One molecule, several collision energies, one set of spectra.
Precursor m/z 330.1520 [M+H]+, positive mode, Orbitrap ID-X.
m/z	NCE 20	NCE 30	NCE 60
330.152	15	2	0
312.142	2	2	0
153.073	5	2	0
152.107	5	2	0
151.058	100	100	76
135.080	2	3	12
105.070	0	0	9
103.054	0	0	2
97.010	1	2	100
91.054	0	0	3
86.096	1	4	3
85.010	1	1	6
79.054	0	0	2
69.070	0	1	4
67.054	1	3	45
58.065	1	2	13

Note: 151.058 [C9H11S+] is the top peak at low CE, replaced by 97.010 [C5H5S+] once the energy is high.
{"fragments": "151.058 C9H11S+, 135.080 C9H11O+, 97.010 C5H5S+, 67.054 C5H7+", "formula": "C19H23NO2S", "smiles": "C1CCCC1(C(=O)NCCc1cccc(OC)c1)c1cccs1"}
